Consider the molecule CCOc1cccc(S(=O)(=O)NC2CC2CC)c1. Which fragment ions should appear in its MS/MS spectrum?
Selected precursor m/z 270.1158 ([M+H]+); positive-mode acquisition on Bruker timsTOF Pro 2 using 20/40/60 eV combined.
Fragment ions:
mzs = np.array([121.066, 185.027, 84.082, 202.054, 94.042, 77.040, 169.033, 91.055, 95.050, 123.081, 139.076, 141.001, 92.026, 113.007])
intensities = np.array([100, 42, 33, 26, 21, 19, 17, 12, 9, 9, 8, 7, 3, 3])
ann = ["C8H9O+", "C8H9O3S+", "C5H10N+", "C8H12NO3S+", "C6H6O+", "C6H5+", "C8H9O2S+", "C7H7+", "C6H7O+", "C8H11O+", "", "C6H5O2S+", "C6H4O+", "C5H5OS+"]
CCS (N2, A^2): 163.4
